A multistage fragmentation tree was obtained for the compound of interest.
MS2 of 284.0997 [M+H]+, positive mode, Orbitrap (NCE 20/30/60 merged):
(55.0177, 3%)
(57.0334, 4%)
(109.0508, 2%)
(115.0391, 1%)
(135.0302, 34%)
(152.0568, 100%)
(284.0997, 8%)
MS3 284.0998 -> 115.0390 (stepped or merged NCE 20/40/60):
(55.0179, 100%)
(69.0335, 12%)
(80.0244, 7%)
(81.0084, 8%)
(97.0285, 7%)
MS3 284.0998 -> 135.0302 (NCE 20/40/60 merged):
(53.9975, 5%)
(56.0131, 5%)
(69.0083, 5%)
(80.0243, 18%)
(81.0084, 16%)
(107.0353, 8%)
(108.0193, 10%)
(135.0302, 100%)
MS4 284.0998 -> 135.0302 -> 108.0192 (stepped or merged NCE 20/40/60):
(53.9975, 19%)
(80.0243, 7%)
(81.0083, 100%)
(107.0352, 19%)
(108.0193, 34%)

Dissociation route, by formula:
C10H14N5O5+ -(C5H7N5O2)-> C5H7O3+
C10H14N5O5+ -(C5H11NO4)-> C5H3N4O+ -(CHN)-> C4H2N3O+
{"formula": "C10H13N5O5", "class": "Nucleosides, nucleotides, and analogues > Purine nucleosides", "smiles": "Nc1[nH]c(=O)nc2c1ncn2C1OC(CO)C(O)C1O", "name": "isoguanosine"}
